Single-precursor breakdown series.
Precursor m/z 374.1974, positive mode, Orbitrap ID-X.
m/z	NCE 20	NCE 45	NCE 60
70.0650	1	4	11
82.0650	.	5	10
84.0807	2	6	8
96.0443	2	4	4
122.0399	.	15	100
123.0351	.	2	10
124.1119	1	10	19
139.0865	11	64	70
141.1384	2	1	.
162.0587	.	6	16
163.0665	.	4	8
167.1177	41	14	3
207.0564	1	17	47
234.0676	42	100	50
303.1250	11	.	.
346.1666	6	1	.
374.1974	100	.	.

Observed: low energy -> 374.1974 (C19H25FN5O2+) base peak; high energy -> 122.0399 (C7H5FN+) base peak.
- Adduct: [M+H]+
- Major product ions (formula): 303.1250 C15H16FN4O2+; 234.0676 C11H9FN3O2+; 167.1177 C9H15N2O+; 162.0587 C9H7FN2+; 139.0865 C7H11N2O+; 124.1119 C8H14N+; 122.0399 C7H5FN+; 70.0650 C4H8N+
- Determine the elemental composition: C19H24FN5O2
- Which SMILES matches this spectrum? C1CCN(C2CCN(C(=O)C3=NN(c4ccc(F)cc4)C(C(N)=O)C3)C2)C1
